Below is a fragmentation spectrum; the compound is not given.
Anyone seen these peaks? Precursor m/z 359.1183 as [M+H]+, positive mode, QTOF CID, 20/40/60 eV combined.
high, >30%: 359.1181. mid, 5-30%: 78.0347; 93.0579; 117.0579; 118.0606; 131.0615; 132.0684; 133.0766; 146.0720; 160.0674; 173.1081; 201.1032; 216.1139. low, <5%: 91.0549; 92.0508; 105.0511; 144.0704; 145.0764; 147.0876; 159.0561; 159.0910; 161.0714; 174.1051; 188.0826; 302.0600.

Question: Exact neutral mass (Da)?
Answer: 358.1100
Question: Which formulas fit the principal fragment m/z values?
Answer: 173.1081 C11H13N2+; 146.0720 C8H8N3+; 133.0766 C8H9N2+; 131.0615 C8H7N2+; 78.0347 C5H4N+
Question: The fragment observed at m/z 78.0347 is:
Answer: C5H4N+
Question: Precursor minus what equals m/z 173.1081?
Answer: C6H6N2O3S
Question: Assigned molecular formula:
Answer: C17H18N4O3S
Question: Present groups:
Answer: lactam; sulfonamide; pyridine
Question: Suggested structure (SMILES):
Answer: O=C1CC(NS(=O)(=O)c2cccnc2)C(c2cccnc2)N1C1CC1
